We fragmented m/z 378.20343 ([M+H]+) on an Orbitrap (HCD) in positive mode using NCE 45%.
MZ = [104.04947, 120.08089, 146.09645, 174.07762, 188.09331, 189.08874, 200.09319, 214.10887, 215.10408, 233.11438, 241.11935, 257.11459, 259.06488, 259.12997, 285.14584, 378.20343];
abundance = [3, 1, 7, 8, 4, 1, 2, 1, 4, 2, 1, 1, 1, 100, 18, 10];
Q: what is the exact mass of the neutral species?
377.1964
Which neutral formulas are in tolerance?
C20H23N7O (-0.7 ppm), C18H32ClNO5 (-2.0 ppm), C17H32FN3OS2 (-2.5 ppm), C19H36ClNS2 (-4.3 ppm), C15H31F3NO4P (+5.0 ppm); 27 CHNOPSFCl formulas within 5 ppm
Proposed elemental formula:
C20H23N7O
Top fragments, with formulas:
285.14584 C14H17N6O+, 259.12997 C12H15N6O+, 215.10408 C10H11N6+, 188.09331 C9H10N5+, 174.07762 C8H8N5+, 146.09645 C10H12N+, 104.04947 C7H6N+
Compound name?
4-[2-(4-phenylpiperazinyl)pteridin-4-yl]morpholine
Best-matching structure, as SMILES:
c1ccc(N2CCN(c3nc(N4CCOCC4)c4nccnc4n3)CC2)cc1
